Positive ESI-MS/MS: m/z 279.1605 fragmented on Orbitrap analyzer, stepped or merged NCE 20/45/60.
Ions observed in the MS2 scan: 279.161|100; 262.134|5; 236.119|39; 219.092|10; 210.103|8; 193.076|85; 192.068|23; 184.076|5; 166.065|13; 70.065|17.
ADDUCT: [M+H]+
NEUTRAL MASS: 278.1531
FORMULA: C17H18N4
NAME: DREADD agonist 21
SMILES: c1ccc2c(c1)N=C(N1CCNCC1)c1ccccc1N2
